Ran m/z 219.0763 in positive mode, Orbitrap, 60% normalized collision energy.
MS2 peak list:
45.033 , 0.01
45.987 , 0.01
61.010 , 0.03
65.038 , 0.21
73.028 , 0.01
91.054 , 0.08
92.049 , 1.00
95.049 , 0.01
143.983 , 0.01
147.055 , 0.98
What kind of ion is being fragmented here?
[M+H]+
Best-fit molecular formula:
C11H10N2O3
Structure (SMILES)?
O=C(O)CCn1ncc(=O)c2ccccc21
What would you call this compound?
3-(4-oxocinnolin-1(4H)-yl)propanoic acid
